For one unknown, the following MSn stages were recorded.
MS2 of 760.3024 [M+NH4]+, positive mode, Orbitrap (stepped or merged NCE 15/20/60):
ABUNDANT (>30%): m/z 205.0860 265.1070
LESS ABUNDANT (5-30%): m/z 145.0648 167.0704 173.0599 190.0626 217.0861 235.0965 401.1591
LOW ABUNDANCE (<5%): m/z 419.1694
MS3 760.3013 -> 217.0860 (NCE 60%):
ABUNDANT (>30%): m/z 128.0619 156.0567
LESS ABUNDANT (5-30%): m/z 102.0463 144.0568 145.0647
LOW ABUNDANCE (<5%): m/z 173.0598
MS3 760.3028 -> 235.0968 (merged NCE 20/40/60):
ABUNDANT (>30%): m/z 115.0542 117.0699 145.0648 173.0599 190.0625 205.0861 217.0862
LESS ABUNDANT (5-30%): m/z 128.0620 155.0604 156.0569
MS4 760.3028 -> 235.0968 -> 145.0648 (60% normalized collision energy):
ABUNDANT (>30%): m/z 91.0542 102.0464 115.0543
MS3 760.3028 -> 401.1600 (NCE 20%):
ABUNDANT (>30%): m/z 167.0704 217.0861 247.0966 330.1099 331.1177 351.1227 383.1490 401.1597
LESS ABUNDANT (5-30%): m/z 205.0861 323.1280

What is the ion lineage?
C34H50NO18+ -(C21H37NO15)-> C13H13O3+
C34H50NO18+ -(C21H35NO14)-> C13H15O4+ -(C3H6O3)-> C10H9O+
C34H50NO18+ -(C12H25NO11)-> C22H25O7+
Question: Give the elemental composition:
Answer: C34H46O18
Question: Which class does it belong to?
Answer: Lignans, neolignans and related compounds > Lignan glycosides
Question: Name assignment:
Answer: Liriodendrin
Question: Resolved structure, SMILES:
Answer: COc1cc(C2OCC3C(c4cc(OC)c(OC5OC(CO)C(O)C(O)C5O)c(OC)c4)OCC23)cc(OC)c1OC1OC(CO)C(O)C(O)C1O
Question: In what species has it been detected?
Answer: Eleutherococcus senticosus, Viscum album, Kalopanax septemlobus, Sargentodoxa cuneata and 27 more
